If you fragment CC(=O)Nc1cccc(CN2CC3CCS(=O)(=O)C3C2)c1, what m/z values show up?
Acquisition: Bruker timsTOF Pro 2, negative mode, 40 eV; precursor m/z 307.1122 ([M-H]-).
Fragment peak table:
• 90.986,81
• 132.045,31
• 147.068,100
• 148.076,8
• 171.094,15
• 175.086,21
• 175.090,9
• 176.093,8
• 213.104,56
• 215.120,14
• 307.108,14
